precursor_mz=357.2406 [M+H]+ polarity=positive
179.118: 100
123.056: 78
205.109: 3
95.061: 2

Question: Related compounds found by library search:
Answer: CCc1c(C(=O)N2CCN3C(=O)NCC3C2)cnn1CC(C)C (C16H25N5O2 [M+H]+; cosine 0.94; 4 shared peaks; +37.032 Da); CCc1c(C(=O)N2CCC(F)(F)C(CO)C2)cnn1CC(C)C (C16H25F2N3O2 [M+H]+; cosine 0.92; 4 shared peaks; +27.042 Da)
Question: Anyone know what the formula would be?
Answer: C19H28N6O
Question: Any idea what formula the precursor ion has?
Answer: C19H29N6O+
Question: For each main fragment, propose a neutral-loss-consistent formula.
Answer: 205.109 C10H13N4O+, 179.118 C10H15N2O+, 123.056 C6H7N2O+
Question: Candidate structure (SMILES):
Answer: CCc1c(C(=O)N2CCCC(c3ccnc(N)n3)C2)cnn1CC(C)C
Question: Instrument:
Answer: Bruker timsTOF Pro 2
Question: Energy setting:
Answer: 40 eV
Question: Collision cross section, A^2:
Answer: 187.4
